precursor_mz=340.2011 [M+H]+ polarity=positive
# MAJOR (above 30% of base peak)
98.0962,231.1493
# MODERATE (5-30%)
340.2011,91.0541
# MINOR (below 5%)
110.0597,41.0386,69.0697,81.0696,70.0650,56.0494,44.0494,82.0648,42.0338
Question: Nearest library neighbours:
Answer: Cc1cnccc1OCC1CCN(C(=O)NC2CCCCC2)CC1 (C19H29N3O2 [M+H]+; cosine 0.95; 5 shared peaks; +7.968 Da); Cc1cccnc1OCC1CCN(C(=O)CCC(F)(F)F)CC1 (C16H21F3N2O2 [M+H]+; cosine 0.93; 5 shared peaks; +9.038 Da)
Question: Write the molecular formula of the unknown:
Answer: C20H25N3O2
Question: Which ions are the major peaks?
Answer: 231.1493 C14H19N2O+, 110.0597 C6H8NO+, 98.0962 C6H12N+, 91.0541 C7H7+
Question: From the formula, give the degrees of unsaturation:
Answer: 10
Question: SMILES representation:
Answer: Cc1cccnc1OCC1CCN(C(=O)NCc2ccccc2)CC1
Question: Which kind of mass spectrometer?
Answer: Orbitrap ID-X, MSn scans merged into one pseudo-MS2
Question: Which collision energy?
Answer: NCE 15/20/40/60 merged
